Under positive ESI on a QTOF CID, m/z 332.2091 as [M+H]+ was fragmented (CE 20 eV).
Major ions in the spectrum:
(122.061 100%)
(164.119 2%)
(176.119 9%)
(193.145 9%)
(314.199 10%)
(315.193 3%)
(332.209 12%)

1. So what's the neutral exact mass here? 331.2008
2. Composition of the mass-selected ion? C17H26N5O2+
3. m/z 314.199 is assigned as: C17H24N5O+
4. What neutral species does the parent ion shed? H2O (water) to 314.199
5. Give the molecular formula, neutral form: C17H25N5O2
6. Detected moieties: amide, alcohol
7. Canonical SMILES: OC1CC(c2nnc(CC)[nH]2)CC1CNC(=O)c1ccn(C)c1C
